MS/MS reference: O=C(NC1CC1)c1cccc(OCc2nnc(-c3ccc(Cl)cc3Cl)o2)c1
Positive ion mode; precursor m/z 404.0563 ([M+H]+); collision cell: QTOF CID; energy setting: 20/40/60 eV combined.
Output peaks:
(346.999 100),(172.956 60),(77.039 7),(92.050 7),(121.029 7),(120.045 7)
CCS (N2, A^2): 193.1
